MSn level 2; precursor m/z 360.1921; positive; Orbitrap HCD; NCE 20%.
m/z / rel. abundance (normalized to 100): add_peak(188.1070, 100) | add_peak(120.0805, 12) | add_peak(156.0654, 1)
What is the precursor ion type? [M+H]+
Which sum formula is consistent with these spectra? C19H25N3O4
Structural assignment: CC(=O)N1CC(O)CC1C(=O)NC(C)c1ccc(NC(=O)C2CC2)cc1
